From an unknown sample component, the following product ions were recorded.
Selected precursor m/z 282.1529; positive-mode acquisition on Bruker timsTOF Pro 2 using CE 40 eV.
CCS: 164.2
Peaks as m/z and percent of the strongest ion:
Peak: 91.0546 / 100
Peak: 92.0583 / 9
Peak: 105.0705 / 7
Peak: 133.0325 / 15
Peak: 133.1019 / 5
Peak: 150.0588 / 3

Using [M+H]+, the arithmetic 282.1529 - 1.0073 gives 281.1456 Da for M.
Entry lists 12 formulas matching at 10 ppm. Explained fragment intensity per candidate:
C13H17F2N5 +1.5 ppm, 93%
C12H24FNO3S -1.7 ppm, 22%
C15H23NO2S +2.4 ppm, 93%
C10H18F3N5O -2.6 ppm, 28%
C8H20FN7OS +7.9 ppm, 15%
The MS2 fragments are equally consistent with C15H23NO2S and with C13H17F2N5; C15H23NO2S is the formula (+2.4 ppm, RDBE 5).
Subformula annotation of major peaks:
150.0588 C5H12NO2S+, loss of C10H12
133.1019 C10H13+, loss of C5H11NO2S
133.0325 C5H9O2S+, loss of C10H15N
105.0705 C8H9+, loss of C7H15NO2S
91.0546 C7H7+, loss of C8H17NO2S; benzyl/tropylium
Rough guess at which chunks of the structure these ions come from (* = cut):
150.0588 *NCC1CCS(=O)(=O)C1
133.1019 *C(c1ccccc1)C(C)C
133.0325 *CC1CCS(=O)(=O)C1
91.0546 *C(*)c1ccccc1
Assigned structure CC(C)C(NCC1CCS(=O)(=O)C1)c1ccccc1; molecular formula C15H23NO2S.
